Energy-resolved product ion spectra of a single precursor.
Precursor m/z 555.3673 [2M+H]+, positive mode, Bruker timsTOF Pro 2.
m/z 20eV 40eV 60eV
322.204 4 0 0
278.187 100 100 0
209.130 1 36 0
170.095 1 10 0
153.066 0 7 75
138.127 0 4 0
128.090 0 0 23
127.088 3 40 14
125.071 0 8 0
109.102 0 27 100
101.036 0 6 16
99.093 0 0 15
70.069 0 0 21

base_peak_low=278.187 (C15H24N3O2+); base_peak_high=109.102 (C8H13+)
Q: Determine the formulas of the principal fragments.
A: 278.187 C15H24N3O2+, 209.130 C11H17N2O2+, 153.066 C7H9N2O2+, 127.088 C6H11N2O+, 109.102 C8H13+, 101.036 C3H5N2O2+, 99.093 C5H11N2+
Q: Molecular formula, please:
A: C15H23N3O2
Q: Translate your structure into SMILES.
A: O=C(NC1CC12CCCCC2)N1CC(=O)N(C2CC2)C1
